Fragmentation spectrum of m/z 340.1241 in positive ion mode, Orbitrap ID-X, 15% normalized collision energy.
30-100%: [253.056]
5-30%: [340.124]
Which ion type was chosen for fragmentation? [M+H]+
Neutral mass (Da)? 339.1172
Candidate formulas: C22H14FN3 (-1.0 ppm), C16H22ClN3OS (-1.1 ppm), C11H22ClF4N3S (+2.7 ppm), C9H19ClFN9S (+3.4 ppm); 31 CHNOPSFCl formulas within 5 ppm
Give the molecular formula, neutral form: C16H22ClN3OS
Write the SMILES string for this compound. CC(C)C(=O)NC(=S)Nc1cccc(Cl)c1N1CCCCC1
